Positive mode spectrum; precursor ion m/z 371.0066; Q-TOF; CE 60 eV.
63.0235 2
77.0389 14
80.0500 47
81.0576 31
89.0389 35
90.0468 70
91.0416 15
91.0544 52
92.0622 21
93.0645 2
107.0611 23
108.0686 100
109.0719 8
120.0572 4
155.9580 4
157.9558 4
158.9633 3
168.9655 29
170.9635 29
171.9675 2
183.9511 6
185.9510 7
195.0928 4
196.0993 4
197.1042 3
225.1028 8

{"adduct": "[M+H]+", "formula": "C14H15BrN2O3S", "smiles": "COc1cc(C)c(Br)cc1S(=O)(=O)Nc1ncccc1C"}
